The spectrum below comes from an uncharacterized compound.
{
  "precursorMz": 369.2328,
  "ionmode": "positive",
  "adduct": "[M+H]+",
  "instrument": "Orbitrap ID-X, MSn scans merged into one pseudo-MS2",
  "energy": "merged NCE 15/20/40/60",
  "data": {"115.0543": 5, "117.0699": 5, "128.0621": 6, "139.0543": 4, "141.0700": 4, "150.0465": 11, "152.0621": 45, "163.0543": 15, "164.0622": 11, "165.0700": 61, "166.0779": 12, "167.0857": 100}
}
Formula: C26H28N2
Identify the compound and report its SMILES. C(=Cc1ccccc1)CN1CCN(C(c2ccccc2)c2ccccc2)CC1
Compound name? cinnarizine
